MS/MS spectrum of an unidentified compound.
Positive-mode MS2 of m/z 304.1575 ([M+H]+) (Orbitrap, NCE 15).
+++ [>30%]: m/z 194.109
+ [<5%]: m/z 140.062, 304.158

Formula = C15H18FN5O
Groups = piperidine, pyrimidine, aryl fluoride
Smiles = n1cc(C)cnc1OCC1CCCN(c2ncc(F)cn2)C1
